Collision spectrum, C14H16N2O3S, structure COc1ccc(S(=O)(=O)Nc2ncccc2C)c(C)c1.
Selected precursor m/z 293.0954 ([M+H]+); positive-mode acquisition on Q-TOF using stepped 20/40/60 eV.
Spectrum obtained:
[mass=77.039 | intensity=18; mass=78.046 | intensity=14; mass=80.050 | intensity=24; mass=81.057 | intensity=13; mass=91.054 | intensity=37; mass=107.061 | intensity=15; mass=108.069 | intensity=66; mass=121.065 | intensity=69; mass=137.061 | intensity=20; mass=185.028 | intensity=50; mass=227.119 | intensity=27; mass=293.097 | intensity=100]
CCS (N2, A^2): 164.5
